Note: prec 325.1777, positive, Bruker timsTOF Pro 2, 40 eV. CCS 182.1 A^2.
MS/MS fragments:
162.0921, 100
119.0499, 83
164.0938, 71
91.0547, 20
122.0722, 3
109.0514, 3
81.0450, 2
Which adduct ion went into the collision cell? [M+H]+. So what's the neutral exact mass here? 324.1699. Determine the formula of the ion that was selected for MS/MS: C17H21N6O+. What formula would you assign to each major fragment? 164.0938 C7H10N5+; 162.0921 C10H12NO+; 119.0499 C8H7O+; 91.0547 C7H7+. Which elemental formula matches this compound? C17H20N6O. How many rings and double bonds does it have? 11. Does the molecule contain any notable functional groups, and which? amide; aniline nitrogen; benzene ring; pyrimidine. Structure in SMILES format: C(CNc1c(C)c(C)nc2ncnn12)NC(=O)c1cccc(C)c1.
